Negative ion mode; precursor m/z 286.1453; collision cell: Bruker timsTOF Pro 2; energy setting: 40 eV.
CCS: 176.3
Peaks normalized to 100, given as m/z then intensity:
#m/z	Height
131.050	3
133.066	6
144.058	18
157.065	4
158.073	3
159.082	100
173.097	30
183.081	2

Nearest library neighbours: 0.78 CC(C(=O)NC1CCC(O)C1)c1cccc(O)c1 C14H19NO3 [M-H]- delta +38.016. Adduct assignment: [M-H]-. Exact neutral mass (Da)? 287.1521. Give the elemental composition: C17H21NO3. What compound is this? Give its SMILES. Cc1c(CN(C)C(C(=O)O)C2CC2)oc2c(C)cccc12. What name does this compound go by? 2-cyclopropyl-2-{[(3,7-dimethyl-1-benzofuran-2-yl)methyl](methyl)amino}acetic acid.
